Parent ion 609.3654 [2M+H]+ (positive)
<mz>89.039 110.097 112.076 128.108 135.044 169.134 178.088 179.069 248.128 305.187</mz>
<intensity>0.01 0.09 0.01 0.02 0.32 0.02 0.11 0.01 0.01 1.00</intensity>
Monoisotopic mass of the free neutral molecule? 304.1787
Best-fit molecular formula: C17H24N2O3
Annotate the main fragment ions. 305.187 C17H25N2O3+; 178.088 C10H12NO2+; 135.044 C8H7O2+; 110.097 C7H12N+
Proposed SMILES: CCN1CCC2OCCN(C(=O)c3cccc(CO)c3)C2C1
Instrument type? Bruker timsTOF Pro 2
Energy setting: 60 eV
Collision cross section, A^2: 246.5
